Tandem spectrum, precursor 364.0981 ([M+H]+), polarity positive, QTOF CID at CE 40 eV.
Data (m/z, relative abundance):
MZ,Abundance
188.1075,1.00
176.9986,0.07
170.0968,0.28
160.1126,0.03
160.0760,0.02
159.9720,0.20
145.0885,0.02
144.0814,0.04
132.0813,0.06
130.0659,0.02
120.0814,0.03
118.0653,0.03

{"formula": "C18H19Cl2N3O", "smiles": "CC(NCc1ncc(Cl)cc1Cl)c1cccc(N2CCCC2=O)c1"}
